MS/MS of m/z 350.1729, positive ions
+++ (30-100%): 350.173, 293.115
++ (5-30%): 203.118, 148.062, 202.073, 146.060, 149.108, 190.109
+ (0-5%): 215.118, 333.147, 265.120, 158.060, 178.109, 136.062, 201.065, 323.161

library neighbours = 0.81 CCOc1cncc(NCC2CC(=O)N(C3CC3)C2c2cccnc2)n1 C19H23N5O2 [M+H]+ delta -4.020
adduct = [M+H]+
formula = C18H19N7O
fragments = 293.115 C15H13N6O+, 215.118 C13H15N2O+, 203.118 C12H15N2O+, 202.073 C9H8N5O+, 190.109 C9H12N5+, 149.108 C9H13N2+, 148.062 C6H6N5+, 146.060 C9H8NO+
smiles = c1ncccc1C1C(CNc2nccn3cnnc23)CC(=O)N1C1CC1
instrument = Bruker timsTOF Pro 2
collision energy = 20 eV
ccs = 182.6
